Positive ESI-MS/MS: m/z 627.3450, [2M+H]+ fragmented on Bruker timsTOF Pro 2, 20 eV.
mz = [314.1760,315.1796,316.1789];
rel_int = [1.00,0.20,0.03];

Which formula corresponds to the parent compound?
C19H23NO3
Double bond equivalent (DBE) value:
9
